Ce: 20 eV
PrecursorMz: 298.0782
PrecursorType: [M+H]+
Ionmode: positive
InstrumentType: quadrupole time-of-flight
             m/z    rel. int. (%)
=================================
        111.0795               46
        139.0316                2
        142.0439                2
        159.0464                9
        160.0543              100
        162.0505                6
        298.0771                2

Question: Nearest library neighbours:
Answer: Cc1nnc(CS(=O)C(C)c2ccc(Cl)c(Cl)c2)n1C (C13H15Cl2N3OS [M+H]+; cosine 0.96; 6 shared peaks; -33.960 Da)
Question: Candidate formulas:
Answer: C13H16ClN3OS (+2.2 ppm), C11H21ClNO2PS (-3.3 ppm), C12H21Cl2NOS (-3.9 ppm), C14H11N5OS (+8.4 ppm), C10H16FNO6S (+9.0 ppm); 46 CHNOPSFCl formulas within 10 ppm
Question: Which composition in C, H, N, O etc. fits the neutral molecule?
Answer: C13H16ClN3OS
Question: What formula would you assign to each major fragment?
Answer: 160.0543 C5H10N3OS+; 159.0464 C5H9N3OS+
Question: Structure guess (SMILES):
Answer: Cc1nnc(CS(=O)C(C)c2ccccc2Cl)n1C
Question: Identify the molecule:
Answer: 3-{[1-(2-chlorophenyl)ethanesulfinyl]methyl}-4,5-dimethyl-4H-1,2,4-triazole
